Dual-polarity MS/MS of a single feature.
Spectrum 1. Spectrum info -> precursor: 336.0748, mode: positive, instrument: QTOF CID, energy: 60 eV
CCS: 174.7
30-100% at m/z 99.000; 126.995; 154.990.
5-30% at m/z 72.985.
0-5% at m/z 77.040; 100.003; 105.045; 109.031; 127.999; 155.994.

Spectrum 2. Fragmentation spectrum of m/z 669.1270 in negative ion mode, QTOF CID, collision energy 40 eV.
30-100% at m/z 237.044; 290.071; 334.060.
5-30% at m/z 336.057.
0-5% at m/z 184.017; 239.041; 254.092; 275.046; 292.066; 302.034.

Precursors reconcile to 335.0675 from 336.0748 as [M+H]+, 335.0671 from 669.1270 as [2M-H]-.
Formula: C15H14ClN3O4
Fragments: from the [M+H]+ precursor, 154.990 C7H4ClO2+; 126.995 C6H4ClO+; 99.000 C5H4Cl+
Smiles: COC(=O)c1n[nH]c2c1CN(C(=O)c1cc(O)ccc1Cl)CC2
